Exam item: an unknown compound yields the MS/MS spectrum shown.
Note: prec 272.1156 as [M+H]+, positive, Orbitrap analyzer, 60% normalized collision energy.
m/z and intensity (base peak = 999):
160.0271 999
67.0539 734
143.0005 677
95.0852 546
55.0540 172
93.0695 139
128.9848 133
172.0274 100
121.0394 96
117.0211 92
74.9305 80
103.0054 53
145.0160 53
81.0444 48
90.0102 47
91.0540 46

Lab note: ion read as [M+H]+, so M = 272.1156 - 1.0073 = 271.1083 Da.
Taking C12H18ClN3O2 from the 8 candidates at 5 ppm (-1.6 ppm error, RDBE 5).
Fragment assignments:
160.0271 C5H7ClN3O+, loss of C7H12O
143.0005 C5H4ClN2O+, loss of C7H15NO
128.9848 C4H2ClN2O+, loss of C8H17NO
95.0852 C7H11+, loss of C5H8ClN3O2
93.0695 C7H9+, loss of C5H10ClN3O2
67.0539 C5H7+, loss of C7H12ClN3O2
55.0540 C4H7+, loss of C8H12ClN3O2
Substructures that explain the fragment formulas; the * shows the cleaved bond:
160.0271 *Nc1nc(OC)ncc1Cl
143.0005 *c1nc(OC)ncc1Cl
128.9848 *Oc1ncc(Cl)c(*)n1
95.0852 *CC1(*)CCCCC1
Solution: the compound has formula C12H18ClN3O2 and SMILES COc1ncc(Cl)c(NCC2(O)CCCCC2)n1.
